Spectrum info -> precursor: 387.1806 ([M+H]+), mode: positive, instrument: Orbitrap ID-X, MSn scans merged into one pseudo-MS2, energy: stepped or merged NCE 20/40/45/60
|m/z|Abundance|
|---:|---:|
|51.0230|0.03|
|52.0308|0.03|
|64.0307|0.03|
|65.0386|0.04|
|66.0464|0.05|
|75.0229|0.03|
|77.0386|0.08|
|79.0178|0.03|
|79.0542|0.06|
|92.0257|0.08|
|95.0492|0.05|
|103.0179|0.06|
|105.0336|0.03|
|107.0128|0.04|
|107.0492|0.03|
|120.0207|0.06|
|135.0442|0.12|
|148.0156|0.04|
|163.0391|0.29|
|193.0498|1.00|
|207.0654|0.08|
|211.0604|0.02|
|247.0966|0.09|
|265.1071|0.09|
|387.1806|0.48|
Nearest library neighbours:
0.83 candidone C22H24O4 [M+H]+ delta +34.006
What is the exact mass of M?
386.1729
Anyone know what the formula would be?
C22H26O6
Telltale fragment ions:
135.0442 = methylenedioxybenzyl or methoxybenzoyl, 77.0386 = phenyl
Into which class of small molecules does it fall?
Flavans
Annotation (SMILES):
COc1cc(OC)c2c(c1CC(O)C(C)(C)O)OC(c1ccccc1)CC2=O
